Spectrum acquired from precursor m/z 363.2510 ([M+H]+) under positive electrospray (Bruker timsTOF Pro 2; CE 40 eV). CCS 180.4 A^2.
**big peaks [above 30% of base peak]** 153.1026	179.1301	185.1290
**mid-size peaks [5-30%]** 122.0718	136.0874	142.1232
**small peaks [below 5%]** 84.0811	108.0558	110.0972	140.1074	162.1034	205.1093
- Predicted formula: C18H30N6O2
- Enter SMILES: COCCN1CCC(NC(=O)N2CCCN(c3cccnn3)CC2)CC1
